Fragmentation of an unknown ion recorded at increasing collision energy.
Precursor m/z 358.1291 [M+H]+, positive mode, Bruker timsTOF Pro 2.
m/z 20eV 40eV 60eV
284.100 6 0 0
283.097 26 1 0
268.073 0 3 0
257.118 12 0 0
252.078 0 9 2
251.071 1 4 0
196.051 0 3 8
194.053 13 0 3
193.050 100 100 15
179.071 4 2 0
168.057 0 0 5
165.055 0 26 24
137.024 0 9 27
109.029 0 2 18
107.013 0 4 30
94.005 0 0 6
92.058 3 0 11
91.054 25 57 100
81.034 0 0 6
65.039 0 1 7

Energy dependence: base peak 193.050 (C10H9O4+) at low CE -> 91.054 (C7H7+) at high CE.
{"fragments": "283.097 C17H15O4+, 193.050 C10H9O4+, 165.055 C9H9O3+, 137.024 C7H5O3+, 109.029 C6H5O2+, 107.013 C6H3O2+, 91.054 C7H7+", "formula": "C19H19NO6", "smiles": "COc1cc(C(=O)NCC(=O)OCc2ccccc2)cc2c1OCCO2", "name": "benzyl 2-[(8-methoxy-2,3-dihydro-1,4-benzodioxin-6-yl)formamido]acetate"}
